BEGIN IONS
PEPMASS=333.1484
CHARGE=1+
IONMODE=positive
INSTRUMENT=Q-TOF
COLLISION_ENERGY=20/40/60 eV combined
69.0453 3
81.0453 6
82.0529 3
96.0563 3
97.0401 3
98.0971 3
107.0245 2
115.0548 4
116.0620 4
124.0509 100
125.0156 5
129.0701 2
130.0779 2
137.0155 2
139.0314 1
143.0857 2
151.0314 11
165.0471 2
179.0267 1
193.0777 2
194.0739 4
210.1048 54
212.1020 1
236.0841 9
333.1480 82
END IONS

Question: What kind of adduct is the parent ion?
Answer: [M+H]+
Question: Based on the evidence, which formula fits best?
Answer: C17H21ClN4O
Question: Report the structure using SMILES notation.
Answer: Cn1cc(NC(=O)N2CCC(C)(c3ccc(Cl)cc3)CC2)cn1
